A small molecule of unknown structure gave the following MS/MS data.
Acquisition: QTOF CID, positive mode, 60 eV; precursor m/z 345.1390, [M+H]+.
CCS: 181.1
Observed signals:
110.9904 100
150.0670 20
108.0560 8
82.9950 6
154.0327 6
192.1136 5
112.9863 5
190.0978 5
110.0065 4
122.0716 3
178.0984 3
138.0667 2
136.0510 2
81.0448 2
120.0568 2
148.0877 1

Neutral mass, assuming [M+H]+: 345.1390 - 1.0073 = 344.1317 Da.
Elemental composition C17H20N4O2S (+3.0 ppm, RDBE 10), picked from 71 formulas within 10 ppm.
Here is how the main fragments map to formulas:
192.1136 C10H14N3O+, loss of C7H7NOS
190.0978 C10H12N3O+, loss of C7H9NOS
154.0327 C7H8NOS+, loss of C10H13N3O
150.0670 C7H8N3O+, loss of C10H13NOS
110.9904 C5H3OS+, loss of C12H18N4O
108.0560 C5H6N3+, loss of C12H15NO2S
82.9950 C4H3S+, loss of C13H18N4O2
Putative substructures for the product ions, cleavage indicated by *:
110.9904 *C(=O)c1cccs1
82.9950 *c1cccs1
Match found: C17H20N4O2S / O=C(c1cccs1)N1CCOC(c2ccnc(N3CCCC3)n2)C1
Can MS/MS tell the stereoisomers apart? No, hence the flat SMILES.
